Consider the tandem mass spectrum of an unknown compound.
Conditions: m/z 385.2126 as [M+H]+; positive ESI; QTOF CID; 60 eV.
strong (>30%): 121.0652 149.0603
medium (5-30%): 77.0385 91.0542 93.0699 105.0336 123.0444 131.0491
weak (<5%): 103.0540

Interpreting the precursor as [M+H]+ gives M = 385.2126 - 1.0073, i.e. 384.2053 Da.
Accurate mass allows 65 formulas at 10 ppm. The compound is C22H28N2O4 (+1.1 ppm, 10 rings plus double bonds).
Diagnostic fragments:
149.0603 C9H9O2+, loss of C13H20N2O2
123.0444 C7H7O2+, loss of C15H22N2O2
121.0652 C8H9O+, loss of C14H20N2O3
105.0336 C7H5O+, loss of C15H24N2O3
77.0385 C6H5+, loss of C16H24N2O4; phenyl
Assign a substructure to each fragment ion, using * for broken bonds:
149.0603 *Cc1ccc2c(c1)OCCO2
121.0652 *C(*)c1ccc(OC)cc1
105.0336 *c1ccc(OC)cc1
77.0385 *c1ccc(*)cc1
The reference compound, COc1ccc(C(CNCc2ccc3c(c2)OCCO3)N2CCOCC2)cc1, has the formula C22H28N2O4.
